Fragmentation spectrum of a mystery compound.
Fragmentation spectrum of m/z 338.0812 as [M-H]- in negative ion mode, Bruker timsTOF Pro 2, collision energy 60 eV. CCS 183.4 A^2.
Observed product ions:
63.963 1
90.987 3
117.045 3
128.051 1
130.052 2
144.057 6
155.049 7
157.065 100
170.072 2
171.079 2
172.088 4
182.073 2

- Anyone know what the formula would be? C14H17N3O5S
- Can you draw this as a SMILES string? COCCS(=O)(=O)Nc1ccc(-c2nn(C)cc2C(=O)O)cc1
- Identify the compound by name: 3-[4-(2-methoxyethanesulfonamido)phenyl]-1-methyl-1H-pyrazole-4-carboxylic acid
